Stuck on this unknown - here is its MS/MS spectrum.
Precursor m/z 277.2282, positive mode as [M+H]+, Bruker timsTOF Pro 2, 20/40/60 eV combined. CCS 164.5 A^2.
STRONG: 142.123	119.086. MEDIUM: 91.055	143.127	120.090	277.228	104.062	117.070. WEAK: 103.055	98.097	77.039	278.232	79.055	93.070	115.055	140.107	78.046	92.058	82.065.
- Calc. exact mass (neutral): 276.2202
- Note: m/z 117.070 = C9H9+
- What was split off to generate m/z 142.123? C9H13N
- Which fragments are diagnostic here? 91.055 = benzyl/tropylium, 77.039 = phenyl
- Identify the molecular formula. C17H28N2O
- Which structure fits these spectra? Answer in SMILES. Cc1ccc(CNCC2CCN(CCO)CC2)c(C)c1
